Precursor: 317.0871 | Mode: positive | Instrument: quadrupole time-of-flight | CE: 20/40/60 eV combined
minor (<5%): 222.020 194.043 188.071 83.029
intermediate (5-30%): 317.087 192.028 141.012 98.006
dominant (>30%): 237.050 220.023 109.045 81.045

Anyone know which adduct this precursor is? [M+H]+. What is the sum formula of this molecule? C15H13FN4OS. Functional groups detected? amide; benzene ring; pyrazole; thiazole; aryl fluoride. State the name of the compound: 2-[(4-fluorophenyl)methyl]-N-[(1H-pyrazol-3-yl)methyl]-1,3-thiazole-5-carboxamide. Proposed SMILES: [nH]1ccc(CNC(=O)c2cnc(Cc3ccc(F)cc3)s2)n1.
